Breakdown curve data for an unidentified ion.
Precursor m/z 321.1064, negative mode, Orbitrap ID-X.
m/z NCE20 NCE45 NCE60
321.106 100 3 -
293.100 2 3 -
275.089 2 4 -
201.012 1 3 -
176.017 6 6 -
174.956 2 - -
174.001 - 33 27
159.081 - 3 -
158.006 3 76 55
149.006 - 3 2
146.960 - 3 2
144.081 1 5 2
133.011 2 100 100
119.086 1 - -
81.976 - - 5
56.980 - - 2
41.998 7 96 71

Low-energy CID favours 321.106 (C19H17N2OS-), whereas high-energy CID favours 133.011 (C8H5S-).
Adduct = [M-H]-
Fragments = 174.001 C9H4NOS-; 158.006 C9H4NS-; 133.011 C8H5S-; 41.998 CNO-
Formula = C19H18N2OS
Smiles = Cc1cc(C)c(C=NNC(=O)c2csc3ccccc23)c(C)c1
